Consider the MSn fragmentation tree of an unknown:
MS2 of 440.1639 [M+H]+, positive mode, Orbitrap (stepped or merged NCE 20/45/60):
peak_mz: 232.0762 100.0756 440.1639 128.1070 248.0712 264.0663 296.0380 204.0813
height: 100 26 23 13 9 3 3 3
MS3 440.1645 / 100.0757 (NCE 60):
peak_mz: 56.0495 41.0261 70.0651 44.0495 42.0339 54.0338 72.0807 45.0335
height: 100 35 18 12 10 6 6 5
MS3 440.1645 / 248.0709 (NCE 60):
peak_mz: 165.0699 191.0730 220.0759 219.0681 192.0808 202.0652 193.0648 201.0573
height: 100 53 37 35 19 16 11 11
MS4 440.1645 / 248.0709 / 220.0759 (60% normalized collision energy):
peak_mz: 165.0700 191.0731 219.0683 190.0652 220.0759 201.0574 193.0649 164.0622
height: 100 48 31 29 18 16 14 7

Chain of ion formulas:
C23H26N3O4S+, minus C18H16N2O3S gives C5H10NO+
Which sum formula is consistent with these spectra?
C23H25N3O4S
Assign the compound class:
Isoquinolines and derivatives / Isoquinolones and derivatives
2D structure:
O=c1[nH]c2c(c3ccccc13)Cc1cc(S(=O)(=O)NCCCN3CCOCC3)ccc1-2
